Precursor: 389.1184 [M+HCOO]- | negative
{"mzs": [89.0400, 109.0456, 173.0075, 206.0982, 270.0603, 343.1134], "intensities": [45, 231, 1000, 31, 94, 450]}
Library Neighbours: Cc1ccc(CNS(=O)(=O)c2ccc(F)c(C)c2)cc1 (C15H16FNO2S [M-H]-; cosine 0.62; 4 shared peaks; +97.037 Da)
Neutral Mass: 344.1206
Candidate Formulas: C15H21FN2O4S (-1.2 ppm), C23H17FO2 (-3.1 ppm), C17H25ClO3S (-3.2 ppm), C13H18F2N6OS (-8.4 ppm); 82 CHNOPSFCl formulas within 10 ppm
Formula: C15H21FN2O4S
Fragments: 343.1134 C15H20FN2O4S-, 270.0603 C12H13FNO3S-, 173.0075 C7H6FO2S-, 109.0456 C7H6F-, 89.0400 C7H5-
Groups: amide; alcohol; sulfonamide; benzene ring; piperidine; aryl fluoride
Smiles: CNC(=O)CC1(O)CCCN(S(=O)(=O)c2cccc(F)c2C)C1
Name: 2-[1-(3-fluoro-2-methylbenzenesulfonyl)-3-hydroxypiperidin-3-yl]-N-methylacetamide
Instrument: Bruker timsTOF Pro 2
Collision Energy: stepped 20/40/60 eV
Ccs: 180.6
